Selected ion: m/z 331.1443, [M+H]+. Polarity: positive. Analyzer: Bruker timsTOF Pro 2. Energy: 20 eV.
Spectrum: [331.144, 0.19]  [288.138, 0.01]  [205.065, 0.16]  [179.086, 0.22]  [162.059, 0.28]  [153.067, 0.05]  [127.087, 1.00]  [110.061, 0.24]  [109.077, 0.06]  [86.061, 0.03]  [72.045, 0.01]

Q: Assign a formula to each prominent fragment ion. 205.065 C7H13N2O3S+, 179.086 C6H15N2O2S+, 162.059 C6H12NO2S+, 153.067 C7H9N2O2+, 127.087 C6H11N2O+, 110.061 C6H8NO+, 109.077 C6H9N2+, 86.061 C4H8NO+. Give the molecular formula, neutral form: C13H22N4O4S. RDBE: 5. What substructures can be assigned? sulfonamide; urea; piperidine. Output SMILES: CCc1noc(C)c1NC(=O)NC1CCCN(S(C)(=O)=O)C1.
